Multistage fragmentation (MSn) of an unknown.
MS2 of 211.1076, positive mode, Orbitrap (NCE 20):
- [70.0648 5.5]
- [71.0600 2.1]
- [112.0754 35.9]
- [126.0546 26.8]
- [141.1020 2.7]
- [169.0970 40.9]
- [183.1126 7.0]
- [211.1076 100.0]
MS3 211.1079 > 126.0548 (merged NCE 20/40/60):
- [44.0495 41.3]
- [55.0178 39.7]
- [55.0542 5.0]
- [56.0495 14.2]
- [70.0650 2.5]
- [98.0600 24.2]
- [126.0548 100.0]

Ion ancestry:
C10H15N2O3+ -(C4H7NO)-> C6H8NO2+
Adduct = [M+H-H2O]+
Formula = C10H16N2O4
Smiles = C1CN(C(C)=O)CCN1C(=O)CCC(=O)O
